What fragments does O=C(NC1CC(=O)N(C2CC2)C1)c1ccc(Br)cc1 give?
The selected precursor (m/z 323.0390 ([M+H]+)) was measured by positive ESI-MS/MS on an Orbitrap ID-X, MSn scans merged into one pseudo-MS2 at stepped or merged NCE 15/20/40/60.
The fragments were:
- LOW ABUNDANCE: 55.0178 [C3H3O+] 67.0415 [C4H5N+] 69.0697 76.0306 [C6H4+] 80.0494 [C5H6N+] 168.9646 182.9441 [C7H4BrO+] 182.9553
- LESS ABUNDANT: 41.0386 [C3H5+] 68.0493 [C4H6N+] 323.0394 [C14H16BrN2O2+]
- ABUNDANT: 56.0494 [C3H6N+] 96.0806 [C6H10N+] 124.0756 [C7H10NO+]
